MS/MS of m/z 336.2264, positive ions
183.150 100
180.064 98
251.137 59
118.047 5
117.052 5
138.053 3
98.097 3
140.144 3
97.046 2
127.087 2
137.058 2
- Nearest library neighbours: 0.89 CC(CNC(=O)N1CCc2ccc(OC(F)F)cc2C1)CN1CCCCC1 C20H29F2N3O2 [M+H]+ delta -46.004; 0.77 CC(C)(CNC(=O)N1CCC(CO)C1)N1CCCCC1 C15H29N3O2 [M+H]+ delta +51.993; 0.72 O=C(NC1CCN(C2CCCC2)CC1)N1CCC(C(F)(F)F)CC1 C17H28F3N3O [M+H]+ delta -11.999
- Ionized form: [M+H]+
- Uncharged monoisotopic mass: 335.2184
- Give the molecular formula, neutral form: C16H28F3N3O
- What's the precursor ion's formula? C16H29F3N3O+
- Fragmentation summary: 251.137 C11H18F3N2O+, 183.150 C10H19N2O+, 180.064 C7H9F3NO+, 118.047 C5H6F2N+, 117.052 C6H7F2+
- Structure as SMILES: CC(CNC(=O)N1CCC(C(F)(F)F)CC1)CN1CCCCC1
- Instrument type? Bruker timsTOF Pro 2
- Collision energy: 40 eV
- Collision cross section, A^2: 177.7
